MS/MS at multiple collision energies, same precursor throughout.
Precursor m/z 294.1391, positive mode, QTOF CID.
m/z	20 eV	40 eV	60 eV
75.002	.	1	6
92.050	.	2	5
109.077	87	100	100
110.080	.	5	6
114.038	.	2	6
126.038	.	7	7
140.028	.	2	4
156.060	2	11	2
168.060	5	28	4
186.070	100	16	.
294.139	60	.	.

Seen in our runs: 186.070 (C7H12N3OS+) tops the low-energy scan, 109.077 (C6H9N2+) tops the high-energy scan.
Ionized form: [M+H]+
Composition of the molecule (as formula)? C13H19N5OS
Connectivity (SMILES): Cc1nc(CNc2nc(C3CCOCC3)ns2)[nH]c1C
